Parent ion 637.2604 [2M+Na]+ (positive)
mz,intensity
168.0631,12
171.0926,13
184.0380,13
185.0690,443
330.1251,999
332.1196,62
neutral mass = 307.1354
formula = C15H21N3O2S
smiles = S(=O)(CC(=O)NC(C)(C)C)Cc1cn2c(C)cccc2n1
instrument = Bruker timsTOF Pro 2
collision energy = 40 eV
ccs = 266.2
